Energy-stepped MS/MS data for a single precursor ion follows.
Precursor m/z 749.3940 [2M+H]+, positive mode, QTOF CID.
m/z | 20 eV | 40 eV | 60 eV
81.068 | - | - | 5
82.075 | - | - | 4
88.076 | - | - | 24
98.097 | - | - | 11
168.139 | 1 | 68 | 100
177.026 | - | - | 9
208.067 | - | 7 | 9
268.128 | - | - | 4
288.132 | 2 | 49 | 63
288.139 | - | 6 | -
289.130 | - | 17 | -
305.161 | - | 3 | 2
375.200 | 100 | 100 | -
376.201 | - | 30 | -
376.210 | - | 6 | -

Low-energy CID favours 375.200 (C17H26F3N4O2+), whereas high-energy CID favours 168.139 (C10H18NO+).
Question: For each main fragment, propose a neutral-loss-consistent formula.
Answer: 375.200 C17H26F3N4O2+, 288.132 C13H17F3N3O+, 168.139 C10H18NO+, 98.097 C6H12N+, 88.076 C4H10NO+
Question: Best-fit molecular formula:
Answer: C17H25F3N4O2
Question: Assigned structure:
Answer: CCCC(=O)NC1CCC(N(C)C(=O)c2cnn(C)c2C(F)(F)F)CC1
